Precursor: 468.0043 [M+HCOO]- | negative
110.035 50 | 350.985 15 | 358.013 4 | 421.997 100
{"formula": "C17H12Cl3N5O2", "fragments": "421.997 C17H11Cl3N5O2-; 350.985 C17H5Cl2N4O-", "smiles": "Clc1cc(Cn2nnc(C(N)=O)c2N)cc(Cl)c1C(=O)c1ccc(Cl)cc1", "name": "Carboxyamidotriazole", "instrument": "Orbitrap ID-X", "collision_energy": "15% (normalized)"}
